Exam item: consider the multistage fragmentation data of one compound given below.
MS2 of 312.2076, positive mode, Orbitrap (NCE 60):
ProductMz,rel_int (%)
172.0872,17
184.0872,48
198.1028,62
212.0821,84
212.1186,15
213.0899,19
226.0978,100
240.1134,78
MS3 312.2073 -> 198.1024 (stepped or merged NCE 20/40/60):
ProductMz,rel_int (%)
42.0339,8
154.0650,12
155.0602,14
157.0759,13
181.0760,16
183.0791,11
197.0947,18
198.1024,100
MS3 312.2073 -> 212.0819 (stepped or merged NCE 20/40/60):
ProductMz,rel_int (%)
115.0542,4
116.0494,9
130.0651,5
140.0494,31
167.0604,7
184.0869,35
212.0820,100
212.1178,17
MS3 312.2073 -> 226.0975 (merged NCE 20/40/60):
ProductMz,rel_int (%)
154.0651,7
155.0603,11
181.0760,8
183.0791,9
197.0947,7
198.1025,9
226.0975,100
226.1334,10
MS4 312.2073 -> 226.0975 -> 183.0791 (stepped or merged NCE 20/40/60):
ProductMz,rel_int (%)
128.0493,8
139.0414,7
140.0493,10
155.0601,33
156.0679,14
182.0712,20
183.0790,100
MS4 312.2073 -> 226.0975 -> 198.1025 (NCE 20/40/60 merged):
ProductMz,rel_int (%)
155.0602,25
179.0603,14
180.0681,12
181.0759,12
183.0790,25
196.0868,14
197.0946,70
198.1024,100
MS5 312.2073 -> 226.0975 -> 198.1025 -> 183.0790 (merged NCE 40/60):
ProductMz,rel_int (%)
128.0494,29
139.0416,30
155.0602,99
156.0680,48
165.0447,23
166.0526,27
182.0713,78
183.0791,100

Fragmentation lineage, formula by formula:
C19H26N3O+ -(C7H14O)-> C12H12N3+
C19H26N3O+ -(C7H16)-> C12H10N3O+
C19H26N3O+ -(C6H14)-> C13H12N3O+ -(C2H3O)-> C11H9N3+
C19H26N3O+ -(C6H14)-> C13H12N3O+ -(CO)-> C12H12N3+ -(CH3)-> C11H9N3+
1. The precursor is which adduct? [M+H]+
2. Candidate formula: C19H25N3O
3. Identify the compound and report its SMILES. CCCCCc1nc(N)c(C#N)c(-c2ccco2)c1CCCC
4. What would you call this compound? 2-amino-5-butyl-4-(furan-2-yl)-6-pentylpyridine-3-carbonitrile
